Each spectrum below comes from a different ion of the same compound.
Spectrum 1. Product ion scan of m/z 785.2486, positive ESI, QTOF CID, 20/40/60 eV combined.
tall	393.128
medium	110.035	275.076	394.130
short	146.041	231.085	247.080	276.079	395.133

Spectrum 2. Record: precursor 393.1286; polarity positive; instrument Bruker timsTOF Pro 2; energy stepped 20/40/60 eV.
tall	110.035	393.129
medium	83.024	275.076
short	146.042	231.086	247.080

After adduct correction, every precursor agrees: 392.1207 from 785.2486 as [2M+H]+, 392.1213 from 393.1286 as [M+H]+.
Formula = C17H15F3N6O2
Fragments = from the [M+H]+ precursor, 231.086 C9H10F3N4+, 110.035 C4H4N3O+
Smiles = Cn1cnc(C(=O)N2CCC(c3nc(-c4ccccc4)no3)(C(F)(F)F)C2)n1
